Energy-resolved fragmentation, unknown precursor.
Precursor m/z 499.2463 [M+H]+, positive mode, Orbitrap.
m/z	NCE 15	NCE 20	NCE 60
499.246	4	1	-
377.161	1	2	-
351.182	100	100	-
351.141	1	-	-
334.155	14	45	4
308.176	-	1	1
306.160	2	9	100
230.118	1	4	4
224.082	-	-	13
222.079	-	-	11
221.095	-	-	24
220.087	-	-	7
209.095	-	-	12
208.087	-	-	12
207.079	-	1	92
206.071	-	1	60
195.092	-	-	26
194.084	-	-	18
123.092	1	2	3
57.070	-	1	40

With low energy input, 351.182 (C20H23N4O2+) is the prominent product ion; with high energy input, 306.160 (C19H20N3O+) is.
fragments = 351.182 C20H23N4O2+; 334.155 C20H20N3O2+; 306.160 C19H20N3O+; 224.082 C13H10N3O+; 222.079 C14H10N2O+; 208.087 C13H10N3+; 206.071 C13H8N3+; 195.092 C13H11N2+
formula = C28H30N6O3
smiles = CNc1cccc(NC(=O)NC2N=C(c3ccccn3)c3ccccc3N(CC(=O)C(C)(C)C)C2=O)c1
name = Sograzepide
